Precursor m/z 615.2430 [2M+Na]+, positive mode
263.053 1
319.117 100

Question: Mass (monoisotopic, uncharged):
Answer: 296.1273
Question: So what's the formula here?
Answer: C16H16N4O2
Question: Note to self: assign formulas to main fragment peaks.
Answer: 319.117 C16H16N4NaO2+
Question: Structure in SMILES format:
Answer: CC(C)COc1ncccc1-c1nc(-c2ccccn2)no1
Question: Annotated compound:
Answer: 2-(2-methylpropoxy)-3-[3-(pyridin-2-yl)-1,2,4-oxadiazol-5-yl]pyridine
Question: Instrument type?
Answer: Bruker timsTOF Pro 2
Question: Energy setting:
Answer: 20/40/60 eV combined
Question: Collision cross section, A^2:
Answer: 226.6
